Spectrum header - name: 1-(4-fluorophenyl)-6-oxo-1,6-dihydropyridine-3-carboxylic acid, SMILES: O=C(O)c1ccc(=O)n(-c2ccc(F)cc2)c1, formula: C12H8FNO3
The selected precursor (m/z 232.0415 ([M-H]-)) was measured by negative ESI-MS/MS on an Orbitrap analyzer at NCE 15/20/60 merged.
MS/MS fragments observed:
m/z:
114.035 134.041 140.050 158.041 160.056 187.043 188.051 232.041
Abund:
21 246 228 159 496 43 1000 255
ann:
- - [C10H6N-] [C10H5FN-] [C10H7FN-] [C11H6FNO-] [C11H7FNO-] [C12H7FNO3-]
